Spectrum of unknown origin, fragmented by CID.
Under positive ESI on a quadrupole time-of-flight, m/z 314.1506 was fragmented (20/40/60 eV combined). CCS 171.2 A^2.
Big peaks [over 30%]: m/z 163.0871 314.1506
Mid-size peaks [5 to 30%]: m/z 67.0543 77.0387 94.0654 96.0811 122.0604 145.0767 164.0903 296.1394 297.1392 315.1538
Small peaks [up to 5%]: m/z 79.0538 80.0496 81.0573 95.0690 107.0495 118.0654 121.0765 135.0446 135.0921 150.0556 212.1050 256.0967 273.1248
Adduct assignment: [M+H]+
Molecular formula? C17H19N3O3
Compound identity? 4-methyl-3-[2-methyl-4-(propan-2-yl)pyrimidine-5-amido]benzoic acid
Can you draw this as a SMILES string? Cc1ncc(C(=O)Nc2cc(C(=O)O)ccc2C)c(C(C)C)n1
